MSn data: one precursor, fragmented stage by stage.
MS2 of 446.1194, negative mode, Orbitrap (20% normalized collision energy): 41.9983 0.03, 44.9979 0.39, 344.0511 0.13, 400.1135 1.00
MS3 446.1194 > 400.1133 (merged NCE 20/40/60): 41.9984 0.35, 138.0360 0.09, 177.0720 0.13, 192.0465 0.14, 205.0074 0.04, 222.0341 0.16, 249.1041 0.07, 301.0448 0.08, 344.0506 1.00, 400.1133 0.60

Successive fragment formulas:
C21H21FN3O5S- -(CH2O2)-> C20H19FN3O3S-
Adduct: [M+HCOO]-
Formula: C20H20FN3O3S
Smiles: CC1(C)CC(NC(=O)CCc2nc(-c3cccs3)no2)c2ccc(F)cc2O1
